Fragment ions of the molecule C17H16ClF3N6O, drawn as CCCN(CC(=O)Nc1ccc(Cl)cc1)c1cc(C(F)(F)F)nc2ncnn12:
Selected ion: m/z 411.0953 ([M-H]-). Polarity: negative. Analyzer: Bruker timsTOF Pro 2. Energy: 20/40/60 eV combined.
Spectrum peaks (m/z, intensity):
HIGH [over 30%] | 411.0949 [C17H15ClF3N6O-]; 258.0970 [C10H11F3N5-]; 244.0819 [C9H9F3N5-]; 215.0424; 187.0236 [C6H2F3N4-]
MID [5 to 30%] | 284.0763 [C11H9F3N5O-]; 241.0218; 214.0346 [C7H3F3N5-]; 160.0129
Ion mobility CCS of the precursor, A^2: 184.0
